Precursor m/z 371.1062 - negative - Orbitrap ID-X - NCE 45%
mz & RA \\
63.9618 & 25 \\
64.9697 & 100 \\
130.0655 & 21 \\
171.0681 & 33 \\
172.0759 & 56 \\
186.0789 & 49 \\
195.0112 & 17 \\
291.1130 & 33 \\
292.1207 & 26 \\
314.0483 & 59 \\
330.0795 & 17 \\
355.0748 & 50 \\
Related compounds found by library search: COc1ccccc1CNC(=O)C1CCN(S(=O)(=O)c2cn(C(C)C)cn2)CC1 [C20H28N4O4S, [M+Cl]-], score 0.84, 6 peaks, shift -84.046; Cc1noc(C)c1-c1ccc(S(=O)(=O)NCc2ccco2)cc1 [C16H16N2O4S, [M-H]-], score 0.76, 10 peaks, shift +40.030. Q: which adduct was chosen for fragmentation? [M-H]-. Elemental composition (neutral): C19H20N2O4S. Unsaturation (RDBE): 11. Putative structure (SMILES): COc1ccc(CNS(=O)(=O)c2ccc(-c3c(C)noc3C)cc2)cc1. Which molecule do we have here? 4-(3,5-DIMETHYL-1,2-OXAZOL-4-YL)-N-[(4-METHOXYPHENYL)METHYL]BENZENE-1-SULFONAMIDE.
